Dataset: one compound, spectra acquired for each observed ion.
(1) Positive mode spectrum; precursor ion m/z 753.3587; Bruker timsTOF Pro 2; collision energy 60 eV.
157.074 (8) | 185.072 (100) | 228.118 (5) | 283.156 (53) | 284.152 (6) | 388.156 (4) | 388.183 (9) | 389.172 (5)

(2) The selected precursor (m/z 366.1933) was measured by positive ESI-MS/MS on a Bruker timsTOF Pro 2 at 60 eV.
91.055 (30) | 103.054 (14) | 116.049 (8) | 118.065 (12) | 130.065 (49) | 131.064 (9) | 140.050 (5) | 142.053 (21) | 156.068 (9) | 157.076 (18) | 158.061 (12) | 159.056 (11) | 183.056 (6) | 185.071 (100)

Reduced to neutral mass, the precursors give 365.1847 from 753.3587 as [2M+Na]+; 365.1860 from 366.1933 as [M+H]+.
What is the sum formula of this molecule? C20H23N5O2
Annotated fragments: from the [2M+Na]+ precursor, 283.156 C16H19N4O+, 185.072 C11H9N2O+, 157.074 C8H10N2Na+
SMILES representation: Cc1cc(CN2CCN(C(=O)c3cnn(-c4ccccc4C)c3)CC2)no1
